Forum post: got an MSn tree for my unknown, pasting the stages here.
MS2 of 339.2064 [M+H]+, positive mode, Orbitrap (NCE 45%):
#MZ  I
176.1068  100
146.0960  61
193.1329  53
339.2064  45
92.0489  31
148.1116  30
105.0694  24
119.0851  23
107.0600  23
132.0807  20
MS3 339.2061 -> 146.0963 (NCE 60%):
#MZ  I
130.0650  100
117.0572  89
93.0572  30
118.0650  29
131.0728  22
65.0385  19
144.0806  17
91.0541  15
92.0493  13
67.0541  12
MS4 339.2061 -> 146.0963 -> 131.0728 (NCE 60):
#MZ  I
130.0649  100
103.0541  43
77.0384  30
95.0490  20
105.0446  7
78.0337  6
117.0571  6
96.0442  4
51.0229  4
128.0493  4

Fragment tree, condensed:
C21H27N2O2+ -(C11H15NO2)-> C10H12N+ -(CH3)-> C9H9N+
formula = C21H26N2O2
smiles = Cc1ccccc1CCC(=O)NC(c1cccnc1)C1CCOCC1
